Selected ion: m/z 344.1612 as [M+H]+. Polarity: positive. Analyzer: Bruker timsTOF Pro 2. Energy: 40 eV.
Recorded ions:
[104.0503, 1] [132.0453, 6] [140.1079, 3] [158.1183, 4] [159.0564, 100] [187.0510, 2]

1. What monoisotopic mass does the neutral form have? 343.1532
2. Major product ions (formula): 159.0564 C9H7N2O+; 158.1183 C8H16NO2+
3. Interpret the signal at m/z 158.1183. C8H16NO2+
4. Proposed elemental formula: C18H21N3O4
5. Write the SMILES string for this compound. c1cccc2c(=O)n(CC(=O)N3CCCCC3CCC(=O)O)ncc12
